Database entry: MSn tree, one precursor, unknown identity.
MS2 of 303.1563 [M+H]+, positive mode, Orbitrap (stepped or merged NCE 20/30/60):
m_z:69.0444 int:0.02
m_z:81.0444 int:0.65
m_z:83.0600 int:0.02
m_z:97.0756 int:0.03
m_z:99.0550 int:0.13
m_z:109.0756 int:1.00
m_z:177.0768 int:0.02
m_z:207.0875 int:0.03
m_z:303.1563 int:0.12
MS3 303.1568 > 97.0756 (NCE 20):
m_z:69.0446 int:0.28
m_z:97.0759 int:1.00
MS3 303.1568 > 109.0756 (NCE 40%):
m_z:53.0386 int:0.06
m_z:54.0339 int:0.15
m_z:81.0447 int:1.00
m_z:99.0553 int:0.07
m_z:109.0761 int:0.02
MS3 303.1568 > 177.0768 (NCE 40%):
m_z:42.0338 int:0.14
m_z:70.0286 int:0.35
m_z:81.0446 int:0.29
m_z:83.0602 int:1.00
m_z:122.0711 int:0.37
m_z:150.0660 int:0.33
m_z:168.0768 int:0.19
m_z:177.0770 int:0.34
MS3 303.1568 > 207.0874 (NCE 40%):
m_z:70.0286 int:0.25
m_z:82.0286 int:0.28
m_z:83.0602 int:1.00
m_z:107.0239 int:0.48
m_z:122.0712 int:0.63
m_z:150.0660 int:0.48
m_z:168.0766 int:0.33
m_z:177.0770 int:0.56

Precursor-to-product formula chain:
C14H19N6O2+ -(C9H10N4O2)-> C5H9N2+
C14H19N6O2+ -(C8H10N4O2)-> C6H9N2+
C14H19N6O2+ -(C6H10N2O)-> C8H9N4O+
C14H19N6O2+ -(C5H8N2)-> C9H11N4O2+
1. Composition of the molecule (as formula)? C14H18N6O2
2. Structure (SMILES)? C(O)CN(Cc1ccnn1CC)c1ncnc2onc(C)c12
